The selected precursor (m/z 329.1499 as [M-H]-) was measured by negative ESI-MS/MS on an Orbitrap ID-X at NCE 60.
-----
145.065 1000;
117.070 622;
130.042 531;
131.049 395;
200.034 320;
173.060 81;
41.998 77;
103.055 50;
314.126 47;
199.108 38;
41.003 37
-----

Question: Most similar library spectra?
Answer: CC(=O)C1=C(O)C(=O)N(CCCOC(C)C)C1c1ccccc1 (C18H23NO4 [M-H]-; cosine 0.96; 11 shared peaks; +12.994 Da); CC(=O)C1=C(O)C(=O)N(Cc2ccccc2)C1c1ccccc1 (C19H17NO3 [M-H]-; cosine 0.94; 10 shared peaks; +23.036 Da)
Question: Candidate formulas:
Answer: C13H22F4N2O3 (+1.6 ppm), C16H24F2N2OS (-1.7 ppm), C18H22N2O4 (-2.4 ppm), C9H21F3N8S (+3.0 ppm), C12H27ClN2O6 (+4.3 ppm); 22 CHNOPSFCl formulas within 5 ppm
Question: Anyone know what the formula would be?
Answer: C18H22N2O4
Question: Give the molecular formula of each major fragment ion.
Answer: 200.034 C11H6NO3-; 145.065 C10H9O-; 131.049 C9H7O-; 130.042 C9H6O-; 117.070 C9H9-
Question: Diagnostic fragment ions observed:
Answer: 41.998 = cyanate
Question: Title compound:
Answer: 4-Acetyl-3-hydroxy-1-(2-morpholin-4-yl-ethyl)-5-phenyl-1,5-dihydro-pyrrol-2-one
Question: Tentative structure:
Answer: CC(=O)C1=C(O)C(=O)N(CCN2CCOCC2)C1c1ccccc1
